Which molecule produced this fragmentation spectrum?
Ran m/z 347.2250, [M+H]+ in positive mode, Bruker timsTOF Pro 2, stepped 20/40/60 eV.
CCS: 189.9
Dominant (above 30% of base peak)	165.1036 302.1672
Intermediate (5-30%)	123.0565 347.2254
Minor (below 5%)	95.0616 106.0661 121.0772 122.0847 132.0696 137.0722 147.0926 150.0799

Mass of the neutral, [M+H]+ basis: 347.2250 - 1.0073 = 346.2177 Da
Elemental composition C19H27FN4O (+2.4 ppm, RDBE 8), picked from 22 formulas within 10 ppm.
Top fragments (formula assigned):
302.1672 C17H21FN3O+, loss of dimethylamine or ethylamine (C2H7N)
165.1036 C9H13N2O+, loss of C10H15FN2
150.0799 C8H10N2O+, loss of C11H18FN2
123.0565 C6H7N2O+, loss of C13H21FN2
Spectrum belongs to 3-tert-butyl-N-[2-(dimethylamino)-2-(4-fluorophenyl)ethyl]-1-methyl-1H-pyrazole-4-carboxamide (C19H27FN4O); structure given as CN(C)C(CNC(=O)c1cn(C)nc1C(C)(C)C)c1ccc(F)cc1.
